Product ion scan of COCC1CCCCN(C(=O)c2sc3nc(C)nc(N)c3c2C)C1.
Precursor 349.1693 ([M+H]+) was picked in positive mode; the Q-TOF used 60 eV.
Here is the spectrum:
[93.0452, 4]|[110.0063, 13]|[137.0173, 100]|[163.0333, 7] (C8H7N2S+)|[165.0124, 17]|[178.0440, 49] (C8H8N3S+)|[189.0130, 5] (C9H5N2OS+)|[206.0388, 27] (C9H8N3OS+)
Ion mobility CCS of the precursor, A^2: 184.9
